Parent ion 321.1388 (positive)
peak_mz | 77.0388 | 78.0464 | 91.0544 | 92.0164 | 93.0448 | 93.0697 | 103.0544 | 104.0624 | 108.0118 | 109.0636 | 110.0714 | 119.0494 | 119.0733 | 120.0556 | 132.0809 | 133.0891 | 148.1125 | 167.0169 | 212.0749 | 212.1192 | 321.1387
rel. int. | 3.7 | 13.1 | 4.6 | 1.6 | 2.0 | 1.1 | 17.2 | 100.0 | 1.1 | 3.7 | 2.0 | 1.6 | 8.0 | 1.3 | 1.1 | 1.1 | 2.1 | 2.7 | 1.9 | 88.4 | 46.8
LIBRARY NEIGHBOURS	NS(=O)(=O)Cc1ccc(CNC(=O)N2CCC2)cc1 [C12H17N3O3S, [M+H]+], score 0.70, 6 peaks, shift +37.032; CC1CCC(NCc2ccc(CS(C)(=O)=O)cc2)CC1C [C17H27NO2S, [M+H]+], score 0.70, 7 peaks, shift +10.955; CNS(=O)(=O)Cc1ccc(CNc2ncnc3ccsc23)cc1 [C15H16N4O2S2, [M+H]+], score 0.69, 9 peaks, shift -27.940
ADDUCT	[M+H]+
FORMULA	C15H20N4O2S
PRECURSOR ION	C15H21N4O2S+
SMILES	Cc1cncnc1NCc1ccc(CS(=O)(=O)N(C)C)cc1
INSTRUMENT	Bruker timsTOF Pro 2
COLLISION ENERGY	stepped 20/40/60 eV
CCS	172.7
